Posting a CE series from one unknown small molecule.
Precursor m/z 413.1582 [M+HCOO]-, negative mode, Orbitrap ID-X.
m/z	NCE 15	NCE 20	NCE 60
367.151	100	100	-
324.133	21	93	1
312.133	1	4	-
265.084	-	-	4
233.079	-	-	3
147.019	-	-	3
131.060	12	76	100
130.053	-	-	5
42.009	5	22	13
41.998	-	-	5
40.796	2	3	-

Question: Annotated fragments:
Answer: 367.151 C18H19N6O3-
Question: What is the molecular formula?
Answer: C18H20N6O3
Question: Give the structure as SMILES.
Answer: COCCOc1cc(C(=O)NCc2nnnn2-c2ccc(C)cc2)ccn1
